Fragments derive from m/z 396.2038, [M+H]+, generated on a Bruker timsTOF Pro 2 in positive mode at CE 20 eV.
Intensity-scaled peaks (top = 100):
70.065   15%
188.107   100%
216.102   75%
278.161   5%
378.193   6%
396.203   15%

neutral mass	395.1957
precursor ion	C21H26N5O3+
fragments	378.193 C21H24N5O2+; 278.161 C13H20N5O2+; 216.102 C13H14NO2+; 188.107 C12H14NO+; 70.065 C4H8N+
neutral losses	H2O (water) to 378.193
diagnostic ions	70.065 = pyrrolinium (proline/pyrrolidine immonium)
formula	C21H25N5O3
rdbe	12
groups	amide; lactam; benzene ring; pyrrolidine; pyrazole
smiles	C(=O)(Cc1ccccc1)N1CCCC1C(=O)NC1CCN(c2cnn(C)c2)C1=O
